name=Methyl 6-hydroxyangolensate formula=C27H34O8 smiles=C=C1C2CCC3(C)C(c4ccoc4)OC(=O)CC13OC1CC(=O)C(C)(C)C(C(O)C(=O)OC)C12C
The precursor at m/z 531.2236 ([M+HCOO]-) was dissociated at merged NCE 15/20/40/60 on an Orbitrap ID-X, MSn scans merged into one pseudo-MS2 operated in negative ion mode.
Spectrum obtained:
peak_list <- data.frame(mz_values = c(44.9978, 72.9928, 123.0813, 149.0606, 165.0913, 471.1999, 531.2221),
  intensity_values = c(1.00, 0.06, 0.06, 0.06, 0.05, 0.07, 0.17))
